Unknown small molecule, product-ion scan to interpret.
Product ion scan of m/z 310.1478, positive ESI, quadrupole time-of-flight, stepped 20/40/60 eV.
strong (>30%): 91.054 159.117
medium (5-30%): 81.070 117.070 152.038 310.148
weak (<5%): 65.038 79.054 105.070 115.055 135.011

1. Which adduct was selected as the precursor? [M+H]+
2. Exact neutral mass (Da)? 309.1399
3. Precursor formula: C16H24NO3S+
4. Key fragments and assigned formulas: 159.117 C12H15+, 152.038 C4H10NO3S+, 117.070 C9H9+, 91.054 C7H7+, 81.070 C6H9+
5. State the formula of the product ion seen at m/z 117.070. C9H9+
6. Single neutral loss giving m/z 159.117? C4H9NO3S
7. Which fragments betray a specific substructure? 91.054 = benzyl/tropylium
8. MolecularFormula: C16H23NO3S
9. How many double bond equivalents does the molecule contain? 6
10. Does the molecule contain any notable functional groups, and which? amide; benzene ring
11. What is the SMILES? CC(C(=O)NC1CCCCC1c1ccccc1)S(C)(=O)=O
12. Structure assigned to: 2-methanesulfonyl-N-(2-phenylcyclohexyl)propanamide
